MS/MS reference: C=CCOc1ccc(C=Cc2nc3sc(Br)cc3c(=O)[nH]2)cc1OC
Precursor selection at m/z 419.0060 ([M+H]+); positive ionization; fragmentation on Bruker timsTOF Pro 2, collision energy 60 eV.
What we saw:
m/z: 174.910 Int.: 100 / m/z: 146.061 Int.: 94 / m/z: 133.030 Int.: 85 C8H5O2+ / m/z: 135.045 Int.: 82 C8H7O2+ / m/z: 202.904 Int.: 78 / m/z: 203.913 Int.: 76 / m/z: 252.033 Int.: 65 / m/z: 118.066 Int.: 64 / m/z: 95.991 Int.: 57 / m/z: 174.055 Int.: 52
